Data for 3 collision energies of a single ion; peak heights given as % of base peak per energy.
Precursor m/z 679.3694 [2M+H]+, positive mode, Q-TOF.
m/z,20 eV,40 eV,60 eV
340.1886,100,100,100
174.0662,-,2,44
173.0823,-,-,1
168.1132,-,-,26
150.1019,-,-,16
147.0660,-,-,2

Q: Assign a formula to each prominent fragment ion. 340.1886 C17H22N7O+, 174.0662 C9H8N3O+, 150.1019 C8H12N3+. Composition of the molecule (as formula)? C17H21N7O. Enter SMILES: CCc1nnc2n1CC(NC(=O)c1cnc3c(c1)c(C)nn3C)CC2.
